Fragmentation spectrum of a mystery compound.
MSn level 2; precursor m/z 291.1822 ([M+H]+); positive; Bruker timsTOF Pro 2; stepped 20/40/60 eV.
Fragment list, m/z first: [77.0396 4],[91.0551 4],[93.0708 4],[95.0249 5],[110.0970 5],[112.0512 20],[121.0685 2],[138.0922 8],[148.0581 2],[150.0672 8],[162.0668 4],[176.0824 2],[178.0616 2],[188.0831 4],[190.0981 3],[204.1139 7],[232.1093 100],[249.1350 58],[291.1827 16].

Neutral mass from [M+H]+: 291.1822 - 1.0073 = 290.1749 Da.
At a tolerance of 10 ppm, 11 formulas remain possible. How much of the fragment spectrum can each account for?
C15H22N4O2 +2.2 ppm, 98%
C10H23ClN8 +5.2 ppm, 83%
C8H19FN10O +7.5 ppm, 51%
Flag: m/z 112.0512 has no C10H23ClN8-derived formula; C15H22N4O2 gives C4H6N3O+.
Fragment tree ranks C15H22N4O2 first (+2.2 ppm, RDBE 7).
Top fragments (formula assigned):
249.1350 C12H17N4O2+, loss of propene (C3H6)
232.1093 C12H14N3O2+, loss of C3H9N
204.1139 C11H14N3O+, loss of C4H9NO
150.0672 C7H8N3O+, loss of C8H15NO
138.0922 C8H12NO+, loss of C7H11N3O
112.0512 C4H6N3O+, loss of C11H17NO
110.0970 C7H12N+, loss of C8H11N3O2
95.0249 C4H3N2O+, loss of C11H20N2O
77.0396 C6H5+, loss of C9H18N4O2
Candidate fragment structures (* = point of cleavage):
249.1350 *C1NC(=O)CCC1Nc1nccc(OC(C)C)n1
150.0672 *Nc1nccc(OC(C)C)n1
138.0922 *C1CCC(=O)NC1C1CC1
112.0512 *Nc1nccc(O*)n1
With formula C15H22N4O2, the structure that explains the spectrum is CC(C)Oc1ccnc(NC2CCC(=O)NC2C2CC2)n1.
